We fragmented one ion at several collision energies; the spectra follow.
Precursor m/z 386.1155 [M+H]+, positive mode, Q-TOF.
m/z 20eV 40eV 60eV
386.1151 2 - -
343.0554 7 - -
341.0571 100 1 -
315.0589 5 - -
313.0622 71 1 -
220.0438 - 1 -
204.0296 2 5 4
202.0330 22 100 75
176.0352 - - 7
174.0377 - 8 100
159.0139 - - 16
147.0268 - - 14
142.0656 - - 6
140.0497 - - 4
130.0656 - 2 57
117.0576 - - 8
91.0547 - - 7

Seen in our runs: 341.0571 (C15H12F3N2O2S+) tops the low-energy scan, 174.0377 (C10H8NS+) tops the high-energy scan.
Question: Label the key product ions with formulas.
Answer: 341.0571 C15H12F3N2O2S+; 313.0622 C14H12F3N2OS+; 174.0377 C10H8NS+; 159.0139 C9H5NS+
Question: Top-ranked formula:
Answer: C17H18F3N3O2S
Question: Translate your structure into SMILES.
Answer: C(F)(F)(F)CN(CC(=O)N(C)C)C(=O)c1csc(-c2ccc(C)cc2)n1
